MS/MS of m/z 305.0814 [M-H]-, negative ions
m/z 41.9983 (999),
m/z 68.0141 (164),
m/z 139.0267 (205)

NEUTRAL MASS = 306.0884
FORMULA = C14H15ClN4O2
RDBE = 9
SMILES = O=C(NCc1n[nH]c(=O)[nH]1)C1(c2cccc(Cl)c2)CCC1
INSTRUMENT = Orbitrap ID-X
COLLISION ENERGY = 60% (normalized)
